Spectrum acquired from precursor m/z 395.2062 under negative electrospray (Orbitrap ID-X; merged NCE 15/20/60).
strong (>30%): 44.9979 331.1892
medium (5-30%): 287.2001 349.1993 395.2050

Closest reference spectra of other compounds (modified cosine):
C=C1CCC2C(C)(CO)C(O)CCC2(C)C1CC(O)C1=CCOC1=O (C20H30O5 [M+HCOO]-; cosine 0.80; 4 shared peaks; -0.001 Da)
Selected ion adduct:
[M+HCOO]-
Monoisotopic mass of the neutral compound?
350.2093
Suggest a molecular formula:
C20H30O5
Q: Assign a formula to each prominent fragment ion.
331.1892 C20H27O4-, 287.2001 C19H27O2-, 44.9979 CHO2-
Ontology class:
Gamma butyrolactones
Proposed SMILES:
C=C1CCC2C(C)(CO)C(O)CCC2(C)C1CC=C1C(=O)OCC1O
What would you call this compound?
Andropanolide
Known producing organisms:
Andrographis paniculata
